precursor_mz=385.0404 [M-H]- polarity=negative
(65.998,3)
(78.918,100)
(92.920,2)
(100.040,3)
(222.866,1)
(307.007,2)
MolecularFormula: C15H19BrN2O5. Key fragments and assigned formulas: 100.040 C4H6NO2-, 78.918 Br-. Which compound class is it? Carboxylic acids and derivatives / Amino acids, peptides, and analogues. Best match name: Mebrofenin. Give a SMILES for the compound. Cc1cc(C)c(NC(=O)CN(CC(=O)O)CC(=O)O)c(C)c1Br. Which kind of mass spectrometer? Orbitrap ID-X. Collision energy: NCE 60.
